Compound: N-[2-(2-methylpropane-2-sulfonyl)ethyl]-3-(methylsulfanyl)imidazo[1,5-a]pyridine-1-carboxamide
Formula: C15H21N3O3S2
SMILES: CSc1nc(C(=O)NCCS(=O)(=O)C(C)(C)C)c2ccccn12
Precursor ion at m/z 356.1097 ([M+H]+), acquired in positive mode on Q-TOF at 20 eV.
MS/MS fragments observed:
1) 191.028,100 = C9H7N2OS+
2) 193.025,6
3) 209.038,8
4) 300.047,20 = C11H14N3O3S2+
5) 356.109,33 = C15H22N3O3S2+
